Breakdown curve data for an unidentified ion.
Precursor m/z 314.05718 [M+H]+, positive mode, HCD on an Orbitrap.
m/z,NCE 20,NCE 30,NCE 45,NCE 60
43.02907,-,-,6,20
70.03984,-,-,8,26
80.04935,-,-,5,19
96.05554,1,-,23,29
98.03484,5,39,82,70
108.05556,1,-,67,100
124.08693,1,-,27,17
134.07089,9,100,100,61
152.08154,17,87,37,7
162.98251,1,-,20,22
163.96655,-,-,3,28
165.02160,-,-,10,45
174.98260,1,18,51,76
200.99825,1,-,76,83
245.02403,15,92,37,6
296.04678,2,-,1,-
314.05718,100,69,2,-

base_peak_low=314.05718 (C12H14Cl2N5O+); base_peak_high=108.05556 (C5H6N3+)
{"formula": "C12H13Cl2N5O", "smiles": "Clc1cnc(NCC2CCC(c3ncn[nH]3)O2)c(Cl)c1"}
